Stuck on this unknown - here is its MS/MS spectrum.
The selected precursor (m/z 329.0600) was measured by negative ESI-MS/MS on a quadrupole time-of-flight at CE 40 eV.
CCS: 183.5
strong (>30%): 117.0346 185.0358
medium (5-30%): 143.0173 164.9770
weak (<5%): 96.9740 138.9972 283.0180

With [M-H]- as the ion type, we get M = 329.0600 + 1.0073 = 330.0673.
94 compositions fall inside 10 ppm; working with C16H14N2O4S (-0.5 ppm; RDBE 11).
The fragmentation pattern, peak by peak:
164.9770 C6HN2O2S-, loss of C10H12O2
117.0346 C8H5O-, loss of C8H8N2O3S
Cleaved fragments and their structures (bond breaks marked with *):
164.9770 *C(=O)Cc1csc(NC(*)=O)n1
117.0346 *c1cc2ccccc2o1
The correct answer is ethyl 2-[2-(1-benzofuran-2-amido)-1,3-thiazol-4-yl]acetate, C16H14N2O4S, SMILES CCOC(=O)Cc1csc(NC(=O)c2cc3ccccc3o2)n1.
Q: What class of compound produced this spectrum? Benzofurans
